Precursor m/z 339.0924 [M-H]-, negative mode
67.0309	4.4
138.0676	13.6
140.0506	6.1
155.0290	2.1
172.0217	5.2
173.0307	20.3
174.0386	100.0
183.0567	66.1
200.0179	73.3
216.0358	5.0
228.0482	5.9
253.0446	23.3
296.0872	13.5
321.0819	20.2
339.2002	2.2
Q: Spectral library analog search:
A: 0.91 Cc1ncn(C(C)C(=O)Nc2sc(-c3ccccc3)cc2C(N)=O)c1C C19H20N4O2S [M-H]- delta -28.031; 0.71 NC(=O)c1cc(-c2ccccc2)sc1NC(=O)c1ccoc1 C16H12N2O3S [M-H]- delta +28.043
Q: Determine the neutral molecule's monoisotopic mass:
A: 340.0994
Q: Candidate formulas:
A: C17H13F5N2 (-0.6 ppm), C17H16N4O2S (+0.8 ppm), C16H21ClN2O2S (-4.6 ppm), C16H18ClF5 (-6.0 ppm), C17H13FN4O3 (+7.4 ppm); 91 CHNOPSFCl formulas within 10 ppm
Q: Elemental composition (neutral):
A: C17H16N4O2S
Q: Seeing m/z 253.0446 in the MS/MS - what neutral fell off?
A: C3H6N2O
Q: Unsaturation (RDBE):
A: 12
Q: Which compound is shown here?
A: 5-phenyl-2-[2-(1H-pyrazol-1-yl)propanamido]thiophene-3-carboxamide
Q: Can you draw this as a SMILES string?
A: CC(C(=O)Nc1sc(-c2ccccc2)cc1C(N)=O)n1cccn1
Q: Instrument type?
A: Bruker timsTOF Pro 2
Q: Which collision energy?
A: 40 eV
Q: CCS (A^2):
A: 182.4
